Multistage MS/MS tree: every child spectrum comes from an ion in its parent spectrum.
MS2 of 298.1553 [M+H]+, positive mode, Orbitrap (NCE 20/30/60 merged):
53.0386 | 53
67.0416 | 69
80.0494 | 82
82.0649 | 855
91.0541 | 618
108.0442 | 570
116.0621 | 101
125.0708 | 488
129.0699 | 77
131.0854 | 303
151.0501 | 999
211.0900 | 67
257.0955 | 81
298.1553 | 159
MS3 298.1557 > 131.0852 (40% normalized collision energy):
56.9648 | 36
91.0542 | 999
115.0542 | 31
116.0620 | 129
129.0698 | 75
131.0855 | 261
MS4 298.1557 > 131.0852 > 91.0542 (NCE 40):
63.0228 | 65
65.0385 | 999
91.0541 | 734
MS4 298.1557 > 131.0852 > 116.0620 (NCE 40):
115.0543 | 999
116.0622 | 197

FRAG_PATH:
C17H20N3O2+ -(C7H9N3O2)-> C10H11+ -(C3H4)-> C7H7+
C17H20N3O2+ -(C7H9N3O2)-> C10H11+ -(CH3)-> C9H8+
{"formula": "C17H19N3O2", "smiles": "Cn1cc(C(N)=O)cc1C(=O)NCC1CC1c1ccccc1"}
